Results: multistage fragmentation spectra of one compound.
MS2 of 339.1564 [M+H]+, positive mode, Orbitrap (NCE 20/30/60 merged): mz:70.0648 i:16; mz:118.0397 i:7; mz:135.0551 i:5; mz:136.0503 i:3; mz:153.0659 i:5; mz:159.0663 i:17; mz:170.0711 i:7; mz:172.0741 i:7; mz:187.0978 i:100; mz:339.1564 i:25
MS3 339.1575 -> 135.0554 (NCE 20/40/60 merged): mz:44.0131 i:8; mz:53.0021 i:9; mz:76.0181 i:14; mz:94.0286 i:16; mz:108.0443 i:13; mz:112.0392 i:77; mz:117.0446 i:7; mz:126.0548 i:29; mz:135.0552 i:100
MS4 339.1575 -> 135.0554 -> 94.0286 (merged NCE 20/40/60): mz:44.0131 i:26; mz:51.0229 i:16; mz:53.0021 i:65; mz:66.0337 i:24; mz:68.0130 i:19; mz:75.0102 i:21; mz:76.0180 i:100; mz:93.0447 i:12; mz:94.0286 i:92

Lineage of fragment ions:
C17H19N6O2+ -(C10H12N4O)-> C7H7N2O+ -(C2H3N)-> C5H4NO+
{"formula": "C17H18N6O2", "smiles": "CNC(=O)c1cc(OC2CCN(c3ncnc4[nH]ccc34)C2)ccn1"}
